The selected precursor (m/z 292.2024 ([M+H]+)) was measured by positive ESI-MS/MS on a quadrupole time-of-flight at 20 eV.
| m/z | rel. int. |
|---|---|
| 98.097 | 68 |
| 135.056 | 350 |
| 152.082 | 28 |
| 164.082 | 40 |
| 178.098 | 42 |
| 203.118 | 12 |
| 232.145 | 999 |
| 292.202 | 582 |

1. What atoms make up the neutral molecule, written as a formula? C16H25N3O2
2. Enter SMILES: n1[nH]c2c(c1C(=O)N1CCCC(OCCC)CC1)CCC2
3. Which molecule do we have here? 1-{1H,4H,5H,6H-cyclopenta[c]pyrazole-3-carbonyl}-4-propoxyazepane
